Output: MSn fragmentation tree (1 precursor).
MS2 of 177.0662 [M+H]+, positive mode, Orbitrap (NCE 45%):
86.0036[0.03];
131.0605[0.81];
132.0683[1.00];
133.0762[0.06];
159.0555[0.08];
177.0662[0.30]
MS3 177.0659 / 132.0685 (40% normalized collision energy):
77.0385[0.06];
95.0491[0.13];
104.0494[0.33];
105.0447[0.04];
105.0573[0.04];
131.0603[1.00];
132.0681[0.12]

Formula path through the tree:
C9H9N2O2+, minus CHO2 gives C8H8N2+
{"formula": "C9H8N2O2", "smiles": "O=C(O)Cc1ccc2nc[nH]c2c1"}
